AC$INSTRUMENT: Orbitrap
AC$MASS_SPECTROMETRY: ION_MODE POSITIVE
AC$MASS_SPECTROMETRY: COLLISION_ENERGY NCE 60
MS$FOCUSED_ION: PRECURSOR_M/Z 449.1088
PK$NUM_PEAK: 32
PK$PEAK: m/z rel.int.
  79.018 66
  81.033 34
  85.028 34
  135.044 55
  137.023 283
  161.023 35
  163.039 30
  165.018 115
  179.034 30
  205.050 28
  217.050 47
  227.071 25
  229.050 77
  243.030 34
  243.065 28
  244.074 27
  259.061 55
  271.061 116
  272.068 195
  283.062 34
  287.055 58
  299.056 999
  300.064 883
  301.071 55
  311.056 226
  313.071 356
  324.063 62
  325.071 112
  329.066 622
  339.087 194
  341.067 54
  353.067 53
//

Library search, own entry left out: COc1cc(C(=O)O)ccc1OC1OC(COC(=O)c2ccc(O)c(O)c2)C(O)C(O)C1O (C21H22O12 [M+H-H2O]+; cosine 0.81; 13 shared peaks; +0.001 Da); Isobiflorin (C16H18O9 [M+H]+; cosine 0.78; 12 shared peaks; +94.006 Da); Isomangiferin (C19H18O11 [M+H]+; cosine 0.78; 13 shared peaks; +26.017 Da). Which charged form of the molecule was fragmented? [M+H]+. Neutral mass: 448.1006. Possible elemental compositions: C17H17ClN8O5 (+1.1 ppm), C11H24ClF3N4O7S (+2.0 ppm), C21H20O11 (+2.1 ppm), C18H23F2N2O5PS (-4.0 ppm); 170 CHNOPSFCl formulas within 5 ppm. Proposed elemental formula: C21H20O11. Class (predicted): Phenylpropanoids and polyketides > Flavonoids > Flavonoid glycosides. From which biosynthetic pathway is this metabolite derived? Shikimates and Phenylpropanoids; Flavonoids; Flavones. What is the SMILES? O=c1cc(-c2ccc(O)c(O)c2)oc2c(C3OC(CO)C(O)C(O)C3O)c(O)cc(O)c12. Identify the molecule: Orientin. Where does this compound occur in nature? Passiflora incarnata, Vitex polygama, Trollius chinensis and 90 more.
